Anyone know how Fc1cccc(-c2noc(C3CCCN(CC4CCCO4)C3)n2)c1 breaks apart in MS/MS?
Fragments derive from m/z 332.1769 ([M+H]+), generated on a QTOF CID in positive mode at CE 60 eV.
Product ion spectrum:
149.0512: 100; 84.0808: 93; 95.0291: 80; 98.0965: 43; 122.0964: 38; 96.0809: 32; 163.0305: 24; 82.0648: 24
CCS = 186.9
